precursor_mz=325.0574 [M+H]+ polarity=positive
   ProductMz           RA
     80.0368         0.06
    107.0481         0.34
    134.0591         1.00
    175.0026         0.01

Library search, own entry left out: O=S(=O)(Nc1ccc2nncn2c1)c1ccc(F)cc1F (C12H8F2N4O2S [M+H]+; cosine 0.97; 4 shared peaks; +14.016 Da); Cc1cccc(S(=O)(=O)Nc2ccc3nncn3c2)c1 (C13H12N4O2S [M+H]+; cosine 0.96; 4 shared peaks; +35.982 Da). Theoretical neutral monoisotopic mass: 324.0493. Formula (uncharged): C13H10F2N4O2S. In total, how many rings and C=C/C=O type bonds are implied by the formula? 10. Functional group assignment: sulfonamide; benzene ring; pyridine; aryl fluoride. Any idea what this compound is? 2,5-difluoro-4-methyl-N-{[1,2,4]triazolo[4,3-a]pyridin-6-yl}benzene-1-sulfonamide. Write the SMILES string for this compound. Cc1cc(F)c(S(=O)(=O)Nc2ccc3nncn3c2)cc1F. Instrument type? Bruker timsTOF Pro 2. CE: 40 eV. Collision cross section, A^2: 171.6.
